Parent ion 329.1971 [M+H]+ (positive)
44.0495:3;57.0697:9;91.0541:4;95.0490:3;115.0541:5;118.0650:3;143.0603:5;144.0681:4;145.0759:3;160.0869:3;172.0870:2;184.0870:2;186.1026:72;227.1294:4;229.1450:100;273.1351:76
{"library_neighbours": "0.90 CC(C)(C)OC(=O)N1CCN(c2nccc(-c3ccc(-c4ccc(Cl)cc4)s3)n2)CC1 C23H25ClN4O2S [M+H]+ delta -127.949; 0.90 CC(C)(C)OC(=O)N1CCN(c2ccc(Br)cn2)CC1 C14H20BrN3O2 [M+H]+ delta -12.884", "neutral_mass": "328.1899", "formula": "C18H24N4O2", "smiles": "CC(C)(C)OC(=O)N1CCN(c2cc(-c3ccccc3)[nH]n2)CC1", "name": "tert-butyl 4-(3-phenyl-1H-pyrazol-5-yl)piperazine-1-carboxylate", "instrument": "Orbitrap ID-X, MSn scans merged into one pseudo-MS2", "collision_energy": "NCE 15/20/40/60 merged"}
